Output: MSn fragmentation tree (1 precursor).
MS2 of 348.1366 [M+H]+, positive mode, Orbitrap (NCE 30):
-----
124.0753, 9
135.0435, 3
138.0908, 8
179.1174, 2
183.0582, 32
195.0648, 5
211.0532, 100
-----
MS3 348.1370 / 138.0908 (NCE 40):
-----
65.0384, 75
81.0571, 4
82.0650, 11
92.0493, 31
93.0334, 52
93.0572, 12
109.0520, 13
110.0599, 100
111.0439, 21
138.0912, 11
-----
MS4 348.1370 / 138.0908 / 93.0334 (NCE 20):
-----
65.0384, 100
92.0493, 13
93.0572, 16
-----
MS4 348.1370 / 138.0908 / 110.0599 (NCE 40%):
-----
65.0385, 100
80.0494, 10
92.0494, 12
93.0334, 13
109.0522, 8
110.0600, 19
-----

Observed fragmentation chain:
C17H22N3O3S+, minus C9H10N2O2S gives C8H12NO+, minus C2H7N gives C6H5O+
C17H22N3O3S+, minus C9H10N2O2S gives C8H12NO+, minus C2H4 gives C6H8NO+
Q: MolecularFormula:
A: C17H21N3O3S
Q: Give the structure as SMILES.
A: CCCc1cc(=O)nc(SCC(=O)Nc2ccc(OCC)cc2)[nH]1
